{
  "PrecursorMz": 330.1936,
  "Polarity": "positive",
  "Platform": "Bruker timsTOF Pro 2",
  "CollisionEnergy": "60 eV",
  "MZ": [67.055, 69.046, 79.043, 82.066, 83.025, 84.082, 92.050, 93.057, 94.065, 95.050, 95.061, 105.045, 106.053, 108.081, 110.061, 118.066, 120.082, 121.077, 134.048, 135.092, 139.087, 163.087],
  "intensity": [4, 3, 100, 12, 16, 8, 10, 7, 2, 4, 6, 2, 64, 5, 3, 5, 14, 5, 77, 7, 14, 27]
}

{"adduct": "[M+H]+", "formula": "C17H23N5O2", "smiles": "CCC(NC(=O)N1CCCC(c2nc(C)no2)C1)c1ccncc1"}
